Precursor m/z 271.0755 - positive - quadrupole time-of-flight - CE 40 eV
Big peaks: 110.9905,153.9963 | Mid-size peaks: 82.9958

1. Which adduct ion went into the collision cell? [M+H]+
2. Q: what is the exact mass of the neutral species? 270.0674
3. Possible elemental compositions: C6H9F3N6O3 (-2.2 ppm), C11H14N2O4S (+2.9 ppm), C10H17Cl2FN2O (-7.3 ppm), C12H15FN2S2 (+8.0 ppm), C17H9F3 (+9.6 ppm); 37 CHNOPSFCl formulas within 10 ppm
4. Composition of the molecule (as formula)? C11H14N2O4S
5. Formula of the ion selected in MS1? C11H15N2O4S+
6. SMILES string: O=C(c1ccc(C(N)=O)s1)N(CCC)CC(=O)O
